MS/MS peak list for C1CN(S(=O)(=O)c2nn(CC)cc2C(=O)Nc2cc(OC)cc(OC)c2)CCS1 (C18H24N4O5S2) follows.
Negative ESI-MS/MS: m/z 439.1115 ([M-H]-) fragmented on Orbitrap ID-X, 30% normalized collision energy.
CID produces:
mz,intensity
379.1095,100
329.1381,2
312.9483,29
310.9506,16
274.1203,16
260.0544,4
200.0502,7
58.9958,20
